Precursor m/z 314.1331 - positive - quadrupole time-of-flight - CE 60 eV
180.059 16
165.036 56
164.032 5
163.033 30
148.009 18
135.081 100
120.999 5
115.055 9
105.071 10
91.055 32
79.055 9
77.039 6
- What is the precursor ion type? [M+H]+
- State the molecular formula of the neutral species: C17H19N3OS
- Fragment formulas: 180.059 C8H10N3S+, 163.033 C8H7N2S+, 148.009 C7H4N2S+, 135.081 C9H11O+, 115.055 C9H7+, 105.071 C8H9+, 91.055 C7H7+, 79.055 C6H7+
- Diagnostic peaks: 91.055 = benzyl/tropylium; 77.039 = phenyl
- Proposed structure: CCc1cc2c(NCc3cc(C)c(O)c(C)c3)ncnc2s1
